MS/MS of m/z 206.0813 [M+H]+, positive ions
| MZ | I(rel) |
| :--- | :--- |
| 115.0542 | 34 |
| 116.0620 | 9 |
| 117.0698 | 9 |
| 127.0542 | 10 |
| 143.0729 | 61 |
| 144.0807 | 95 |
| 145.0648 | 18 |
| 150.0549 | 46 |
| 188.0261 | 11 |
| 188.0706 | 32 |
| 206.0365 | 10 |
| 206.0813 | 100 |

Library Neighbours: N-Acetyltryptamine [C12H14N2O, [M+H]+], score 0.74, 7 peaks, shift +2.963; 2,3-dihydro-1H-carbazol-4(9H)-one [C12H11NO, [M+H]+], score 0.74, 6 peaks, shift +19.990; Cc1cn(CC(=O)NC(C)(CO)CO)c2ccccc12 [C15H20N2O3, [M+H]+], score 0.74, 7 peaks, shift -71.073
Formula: C11H11NO3
Smiles: O=C1CCCc2cc(C(=O)O)ccc2N1
Instrument: Orbitrap ID-X, MSn scans merged into one pseudo-MS2
Collision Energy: NCE 20/40/45/60 merged
